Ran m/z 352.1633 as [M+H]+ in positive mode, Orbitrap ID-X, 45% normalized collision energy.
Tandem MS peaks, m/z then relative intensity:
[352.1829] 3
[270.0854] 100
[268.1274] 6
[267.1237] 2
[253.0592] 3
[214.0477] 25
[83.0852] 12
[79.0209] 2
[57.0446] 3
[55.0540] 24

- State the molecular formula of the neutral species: C18H20F3N3O
- Tentative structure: COc1cc(-c2ccc(C(F)(F)F)cc2)nc(NC2CCCCC2)n1
